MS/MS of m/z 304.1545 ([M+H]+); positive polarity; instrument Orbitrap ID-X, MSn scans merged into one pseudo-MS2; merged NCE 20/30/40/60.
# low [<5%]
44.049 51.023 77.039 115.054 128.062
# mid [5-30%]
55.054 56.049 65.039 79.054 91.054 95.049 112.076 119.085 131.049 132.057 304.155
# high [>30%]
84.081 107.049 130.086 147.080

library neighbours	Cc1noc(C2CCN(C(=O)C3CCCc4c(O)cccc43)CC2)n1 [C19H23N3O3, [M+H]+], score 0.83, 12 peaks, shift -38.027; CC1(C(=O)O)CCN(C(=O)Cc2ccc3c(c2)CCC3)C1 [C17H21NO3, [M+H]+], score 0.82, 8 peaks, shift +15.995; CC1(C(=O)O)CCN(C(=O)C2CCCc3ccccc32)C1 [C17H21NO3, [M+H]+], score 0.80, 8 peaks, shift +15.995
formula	C17H21NO4
fragments	147.080 C10H11O+, 132.057 C9H8O+, 130.086 C6H12NO2+, 112.076 C6H10NO+, 107.049 C7H7O+, 91.054 C7H7+, 84.081 C5H10N+, 56.049 C3H6N+
rdbe	8
smiles	O=C(O)C1CCCN(C(=O)C2CCCc3c(O)cccc32)C1
